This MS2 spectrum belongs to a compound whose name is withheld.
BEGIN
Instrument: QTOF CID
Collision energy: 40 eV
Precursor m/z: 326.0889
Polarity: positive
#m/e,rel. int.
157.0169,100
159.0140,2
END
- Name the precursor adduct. [M+H]+
- Elemental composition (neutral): C12H15ClF3N3O2
- SMILES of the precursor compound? Cc1c(Cl)c(C(=O)N2CCCC(O)(C(F)(F)F)C2)nn1C
